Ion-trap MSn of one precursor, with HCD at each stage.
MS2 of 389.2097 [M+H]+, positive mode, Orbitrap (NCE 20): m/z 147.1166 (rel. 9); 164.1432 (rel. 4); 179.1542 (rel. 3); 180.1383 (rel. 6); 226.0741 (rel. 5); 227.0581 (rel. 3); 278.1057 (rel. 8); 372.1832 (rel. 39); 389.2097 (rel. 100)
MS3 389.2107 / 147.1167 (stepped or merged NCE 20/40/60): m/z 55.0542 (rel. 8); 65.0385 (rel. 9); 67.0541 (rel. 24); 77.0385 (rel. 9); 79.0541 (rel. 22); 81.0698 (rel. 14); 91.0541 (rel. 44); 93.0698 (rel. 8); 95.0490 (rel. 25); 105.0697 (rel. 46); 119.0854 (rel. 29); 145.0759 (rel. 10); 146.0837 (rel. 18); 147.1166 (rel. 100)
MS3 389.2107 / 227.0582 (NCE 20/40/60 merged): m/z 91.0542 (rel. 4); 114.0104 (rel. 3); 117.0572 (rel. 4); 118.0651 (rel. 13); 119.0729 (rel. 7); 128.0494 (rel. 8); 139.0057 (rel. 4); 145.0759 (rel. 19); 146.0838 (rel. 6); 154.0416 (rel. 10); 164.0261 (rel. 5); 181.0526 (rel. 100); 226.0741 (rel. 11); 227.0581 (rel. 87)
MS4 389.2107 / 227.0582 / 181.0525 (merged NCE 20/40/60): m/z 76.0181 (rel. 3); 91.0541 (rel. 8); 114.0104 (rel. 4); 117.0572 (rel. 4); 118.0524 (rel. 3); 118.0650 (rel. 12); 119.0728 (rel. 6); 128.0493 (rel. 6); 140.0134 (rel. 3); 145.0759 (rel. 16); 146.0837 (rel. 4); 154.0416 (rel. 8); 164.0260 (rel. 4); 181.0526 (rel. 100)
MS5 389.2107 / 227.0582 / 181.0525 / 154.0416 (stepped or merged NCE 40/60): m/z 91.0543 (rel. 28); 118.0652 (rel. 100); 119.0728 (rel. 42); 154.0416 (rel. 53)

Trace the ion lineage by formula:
C21H30ClN4O+, minus C10H15ClN4O gives C11H15+
Neutral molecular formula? C21H29ClN4O. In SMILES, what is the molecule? O=C(c1ccc(Cl)c(N2CCCC2)n1)N1CCCCC12CC1CCC(C2)N1.
